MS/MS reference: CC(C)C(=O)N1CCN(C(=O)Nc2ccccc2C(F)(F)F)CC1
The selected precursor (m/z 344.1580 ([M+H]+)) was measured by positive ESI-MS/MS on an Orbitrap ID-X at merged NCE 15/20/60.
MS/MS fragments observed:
Mass = 41.0385; 43.0542; 44.0493; 70.0648; 71.0490; 71.0601; 87.0915; 113.0708; 157.1334; 183.1128; 274.1165; 344.1577
INTENSITY = 0.103; 0.120; 0.063; 0.095; 0.081; 0.070; 0.632; 1.000; 0.307; 0.073; 0.026; 0.088
annotation = C3H5+; C3H7+; C2H6N+; C4H8N+; C4H7O+; C3H7N2+; C4H11N2+; C5H9N2O+; C8H17N2O+; C9H15N2O2+; C12H15F3N3O+; C16H21F3N3O2+
